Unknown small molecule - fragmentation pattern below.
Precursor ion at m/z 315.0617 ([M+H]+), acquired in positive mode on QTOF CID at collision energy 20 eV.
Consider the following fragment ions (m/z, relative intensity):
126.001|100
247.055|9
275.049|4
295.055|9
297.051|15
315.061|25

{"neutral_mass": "314.0537", "precursor_ion": "C13H13F2N2O3S+", "fragments": "297.051 C13H11F2N2O2S+, 295.055 C13H12FN2O3S+, 275.049 C13H11N2O3S+, 126.001 C5H4NOS+", "neutral_losses": "H2O (water) to 297.051; FH (hydrogen fluoride) to 295.055", "formula": "C13H12F2N2O3S", "rdbe": "8", "groups": "amide; methoxy; benzene ring; thiazole", "smiles": "COc1ccc(NC(=O)c2csc(C)n2)cc1OC(F)F", "name": "N-[3-(difluoromethoxy)-4-methoxyphenyl]-2-methyl-1,3-thiazole-4-carboxamide"}
